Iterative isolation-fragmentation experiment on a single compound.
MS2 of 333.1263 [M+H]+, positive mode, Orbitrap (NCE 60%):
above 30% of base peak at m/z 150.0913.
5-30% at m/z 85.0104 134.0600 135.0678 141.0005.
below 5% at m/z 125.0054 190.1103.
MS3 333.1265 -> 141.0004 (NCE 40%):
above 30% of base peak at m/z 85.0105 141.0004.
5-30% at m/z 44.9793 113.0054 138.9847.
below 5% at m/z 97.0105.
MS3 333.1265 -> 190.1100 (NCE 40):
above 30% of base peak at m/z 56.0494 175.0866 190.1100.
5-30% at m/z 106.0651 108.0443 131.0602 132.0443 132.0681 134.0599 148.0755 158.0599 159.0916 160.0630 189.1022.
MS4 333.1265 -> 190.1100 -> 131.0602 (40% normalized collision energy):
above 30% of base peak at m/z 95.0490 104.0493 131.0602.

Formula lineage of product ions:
C17H21N2O3S+ -(C11H16N2O)-> C6H5O2S+
C17H21N2O3S+ -(C6H7O2S)-> C11H14N2O+
1. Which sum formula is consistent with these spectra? C17H20N2O3S
2. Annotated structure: COc1ccccc1N1CCN(Cc2ccsc2C(=O)O)CC1
